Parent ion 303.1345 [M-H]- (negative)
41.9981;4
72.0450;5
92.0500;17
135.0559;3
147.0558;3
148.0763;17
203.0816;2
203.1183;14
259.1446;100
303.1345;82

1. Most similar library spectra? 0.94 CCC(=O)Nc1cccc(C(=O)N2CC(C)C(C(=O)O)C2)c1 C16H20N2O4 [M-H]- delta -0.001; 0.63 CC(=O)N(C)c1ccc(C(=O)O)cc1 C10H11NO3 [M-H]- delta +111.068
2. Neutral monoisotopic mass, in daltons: 304.1423
3. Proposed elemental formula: C16H20N2O4
4. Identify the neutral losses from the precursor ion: CO2 (carbon dioxide) to 259.1446
5. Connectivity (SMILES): CCC(=O)Nc1cccc(C(=O)N2CCCC(C(=O)O)C2)c1
6. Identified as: 1-[3-(propionylamino)benzoyl]piperidine-3-carboxylic acid
7. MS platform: Orbitrap ID-X
8. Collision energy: NCE 20/30/60 merged
